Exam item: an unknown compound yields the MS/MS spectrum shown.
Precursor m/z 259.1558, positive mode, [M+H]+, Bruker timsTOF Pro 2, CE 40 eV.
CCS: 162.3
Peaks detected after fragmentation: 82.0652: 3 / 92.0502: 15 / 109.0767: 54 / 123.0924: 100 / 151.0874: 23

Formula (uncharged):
C14H18N4O
Molecular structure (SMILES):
c1(NC(=O)Cc2c(C)nn(C)c2C)cc(C)ccn1
